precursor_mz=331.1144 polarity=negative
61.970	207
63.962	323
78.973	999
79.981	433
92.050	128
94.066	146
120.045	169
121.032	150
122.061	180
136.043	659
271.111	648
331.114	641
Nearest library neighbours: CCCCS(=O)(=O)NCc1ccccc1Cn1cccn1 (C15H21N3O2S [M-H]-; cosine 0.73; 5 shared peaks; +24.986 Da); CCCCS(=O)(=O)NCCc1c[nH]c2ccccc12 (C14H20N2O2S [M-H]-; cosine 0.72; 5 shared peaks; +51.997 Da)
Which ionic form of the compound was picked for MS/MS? [M-H]-
Formula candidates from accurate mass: C16H23Cl2FN2 (-1.7 ppm), C14H18F6O2 (+1.7 ppm), C14H24N2O3S2 (-3.5 ppm); 37 CHNOPSFCl formulas within 5 ppm
Based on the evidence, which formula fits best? C14H24N2O3S2
What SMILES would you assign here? C1CSCCN1C(CNS(=O)(=O)CC(C)C)c1ccoc1
Instrument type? Orbitrap ID-X, MSn scans merged into one pseudo-MS2
CE: stepped or merged NCE 20/30/40/60
